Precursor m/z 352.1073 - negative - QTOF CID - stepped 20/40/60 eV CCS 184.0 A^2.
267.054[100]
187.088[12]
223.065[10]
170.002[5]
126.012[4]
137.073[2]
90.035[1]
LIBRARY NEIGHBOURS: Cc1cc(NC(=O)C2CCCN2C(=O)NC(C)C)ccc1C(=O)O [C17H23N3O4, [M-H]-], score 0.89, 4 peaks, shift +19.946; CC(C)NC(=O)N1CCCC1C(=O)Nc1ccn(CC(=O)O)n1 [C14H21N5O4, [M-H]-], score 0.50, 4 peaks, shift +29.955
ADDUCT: [M-H]-
FORMULA: C16H20ClN3O4
FRAGMENTS: 267.054 C12H12ClN2O3-; 223.065 C11H12ClN2O-; 187.088 C11H11N2O-
RDBE: 8
GROUPS: carboxylic acid, amide, urea, benzene ring, pyrrolidine, aryl chloride
SMILES: CC(C)NC(=O)N1CCCC1C(=O)Nc1ccc(Cl)c(C(=O)O)c1
